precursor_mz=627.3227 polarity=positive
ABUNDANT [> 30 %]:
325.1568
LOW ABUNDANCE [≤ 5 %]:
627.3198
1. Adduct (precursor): [2M+Na]+
2. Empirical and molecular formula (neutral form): C14H26N2O3S
3. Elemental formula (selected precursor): C28H52N4NaO6S2+
4. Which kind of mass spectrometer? Bruker timsTOF Pro 2
5. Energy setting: 20 eV
6. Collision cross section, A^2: 252.5
